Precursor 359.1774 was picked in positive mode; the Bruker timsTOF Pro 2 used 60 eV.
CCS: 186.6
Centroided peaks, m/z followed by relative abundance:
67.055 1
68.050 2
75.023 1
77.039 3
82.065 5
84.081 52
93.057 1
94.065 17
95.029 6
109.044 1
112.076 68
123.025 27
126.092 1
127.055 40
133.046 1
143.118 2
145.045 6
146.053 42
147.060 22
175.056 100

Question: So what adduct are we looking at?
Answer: [M+H]+
Question: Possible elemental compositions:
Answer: C20H23FN2O3 (+2.4 ppm), C20H26N2O2S (-3.8 ppm), C16H27F4O2P (+4.6 ppm), C25H23FO (-8.9 ppm); 66 CHNOPSFCl formulas within 10 ppm
Question: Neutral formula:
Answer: C20H23FN2O3
Question: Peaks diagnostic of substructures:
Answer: 84.081 = tetrahydropyridinium (piperidine type), 77.039 = phenyl
Question: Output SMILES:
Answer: C(=O)(CCc1ccc(-c2ccccc2F)o1)N1CCC(C(=O)NC)CC1
